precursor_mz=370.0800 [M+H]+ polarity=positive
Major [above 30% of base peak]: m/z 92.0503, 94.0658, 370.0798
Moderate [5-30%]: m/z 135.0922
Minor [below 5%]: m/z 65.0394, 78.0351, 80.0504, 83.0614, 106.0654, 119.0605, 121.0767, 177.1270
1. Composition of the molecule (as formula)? C16H17ClFN3O2S
2. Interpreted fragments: 135.0922 C8H11N2+
3. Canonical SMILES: O=S(=O)(c1cc(F)ccc1Cl)N1CCN(Cc2cccnc2)CC1
4. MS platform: Bruker timsTOF Pro 2
5. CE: 20/40/60 eV combined
6. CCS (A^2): 180.7
